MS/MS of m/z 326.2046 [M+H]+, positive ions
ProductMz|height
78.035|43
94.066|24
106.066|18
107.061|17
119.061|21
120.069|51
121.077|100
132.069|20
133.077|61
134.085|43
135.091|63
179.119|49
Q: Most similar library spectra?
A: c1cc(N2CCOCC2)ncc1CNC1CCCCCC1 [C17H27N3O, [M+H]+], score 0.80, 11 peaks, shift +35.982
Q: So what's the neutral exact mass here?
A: 325.1966
Q: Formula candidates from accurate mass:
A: C12H31N5OS2 (+1.0 ppm), C17H25F2N3O (+2.3 ppm), C11H27N5O6 (+3.7 ppm); 19 CHNOPSFCl formulas within 10 ppm
Q: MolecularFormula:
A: C17H25F2N3O
Q: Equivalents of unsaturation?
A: 6
Q: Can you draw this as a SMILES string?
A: FC1(F)CCCCCC1NCc1ccc(N2CCOCC2)nc1
Q: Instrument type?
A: Bruker timsTOF Pro 2
Q: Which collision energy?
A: 60 eV
Q: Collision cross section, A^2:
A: 182.1
